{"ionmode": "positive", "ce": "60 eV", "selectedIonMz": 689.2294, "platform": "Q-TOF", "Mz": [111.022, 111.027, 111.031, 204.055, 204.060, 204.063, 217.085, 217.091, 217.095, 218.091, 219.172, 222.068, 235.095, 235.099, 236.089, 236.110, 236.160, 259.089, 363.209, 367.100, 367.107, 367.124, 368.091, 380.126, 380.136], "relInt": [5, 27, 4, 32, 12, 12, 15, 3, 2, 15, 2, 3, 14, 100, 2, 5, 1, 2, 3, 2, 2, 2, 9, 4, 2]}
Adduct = [2M+H]+
Formula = C17H17FN4OS
Rdbe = 11
Name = 1-(4-fluorophenyl)-N,5-dimethyl-N-[1-(thiophen-2-yl)ethyl]-1H-1,2,4-triazole-3-carboxamide
Smiles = Cc1nc(C(=O)N(C)C(C)c2cccs2)nn1-c1ccc(F)cc1
